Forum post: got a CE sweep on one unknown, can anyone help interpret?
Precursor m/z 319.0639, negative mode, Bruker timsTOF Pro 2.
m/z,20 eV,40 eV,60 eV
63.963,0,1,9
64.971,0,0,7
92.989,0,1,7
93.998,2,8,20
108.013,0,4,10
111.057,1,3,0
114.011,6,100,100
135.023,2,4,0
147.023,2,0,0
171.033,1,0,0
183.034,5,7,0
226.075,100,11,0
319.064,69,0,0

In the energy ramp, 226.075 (C10H13ClN3O-) starts as the base peak and 114.011 (C5H5ClN-) ends as it.
- Give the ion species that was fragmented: [M-H]-
- Top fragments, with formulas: 226.075 C10H13ClN3O-; 114.011 C5H5ClN-; 108.013 C2H6NO2S-; 93.998 CH4NO2S-
- Which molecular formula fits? C11H17ClN4O3S
- Annotated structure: CNS(=O)(=O)N1CCN(C(=O)c2cc(Cl)cn2C)CC1
